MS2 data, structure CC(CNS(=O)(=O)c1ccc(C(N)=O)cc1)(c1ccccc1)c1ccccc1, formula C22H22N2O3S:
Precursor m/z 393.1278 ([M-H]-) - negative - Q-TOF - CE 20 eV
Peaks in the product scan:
181.1021 47
184.0080 5
211.0181 97
393.1280 100
Ion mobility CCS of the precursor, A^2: 199.1
